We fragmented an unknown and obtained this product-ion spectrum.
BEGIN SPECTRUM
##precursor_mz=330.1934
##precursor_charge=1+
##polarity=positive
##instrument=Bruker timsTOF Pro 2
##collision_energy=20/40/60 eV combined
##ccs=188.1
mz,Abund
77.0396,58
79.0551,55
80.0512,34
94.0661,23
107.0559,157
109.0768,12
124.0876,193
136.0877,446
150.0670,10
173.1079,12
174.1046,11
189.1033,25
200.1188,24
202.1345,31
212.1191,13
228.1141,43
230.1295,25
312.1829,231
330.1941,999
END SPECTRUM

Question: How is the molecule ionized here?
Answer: [M+H]+
Question: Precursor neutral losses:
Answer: H2O (water) to 312.1829
Question: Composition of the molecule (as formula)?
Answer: C17H23N5O2
Question: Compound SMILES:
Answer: Cc1cnc(NCC2CC(c3nc(C4CC4)no3)CC2O)nc1C
